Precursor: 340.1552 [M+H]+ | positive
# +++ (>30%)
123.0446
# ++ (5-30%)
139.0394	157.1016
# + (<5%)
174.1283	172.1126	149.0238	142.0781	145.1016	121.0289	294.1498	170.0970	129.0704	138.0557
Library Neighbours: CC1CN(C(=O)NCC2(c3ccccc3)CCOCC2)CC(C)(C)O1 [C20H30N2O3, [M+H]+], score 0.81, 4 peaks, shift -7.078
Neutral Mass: 339.1471
Formula: C20H21NO4
Rdbe: 11
Groups: carboxylic acid, amide, benzene ring, furan
Name: 2-(3-{3-azatricyclo[7.3.1.0,5,13]trideca-1(13),9,11-triene-3-carbonyl}-4-methylfuran-2-yl)acetic acid
Smiles: Cc1coc(CC(=O)O)c1C(=O)N1Cc2cccc3c2C(CCC3)C1
Instrument: Bruker timsTOF Pro 2
Collision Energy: 40 eV
Ccs: 181.1
